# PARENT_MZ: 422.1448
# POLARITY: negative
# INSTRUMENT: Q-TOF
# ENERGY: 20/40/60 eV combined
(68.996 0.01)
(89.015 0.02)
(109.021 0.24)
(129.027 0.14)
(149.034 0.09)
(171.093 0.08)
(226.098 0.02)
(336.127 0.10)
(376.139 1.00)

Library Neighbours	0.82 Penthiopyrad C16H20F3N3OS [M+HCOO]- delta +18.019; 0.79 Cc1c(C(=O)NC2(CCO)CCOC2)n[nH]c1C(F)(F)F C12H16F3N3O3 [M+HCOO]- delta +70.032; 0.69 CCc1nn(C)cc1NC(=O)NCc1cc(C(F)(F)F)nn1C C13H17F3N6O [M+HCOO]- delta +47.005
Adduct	[M+HCOO]-
Candidate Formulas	C18H18F3N5O (+0.7 ppm), C14H30Cl2FN3OS (-1.2 ppm), C15H28ClN5S2 (-2.3 ppm), C18H23F4NOS (+7.8 ppm); 90 CHNOPSFCl formulas within 10 ppm
Formula	C18H18F3N5O
Neutral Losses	CH2O2 (formic acid from the adduct) to 376.139
Smiles	CN(C)c1cc(CNC(=O)c2cnn(CC(F)(F)F)c2)c2ccccc2n1
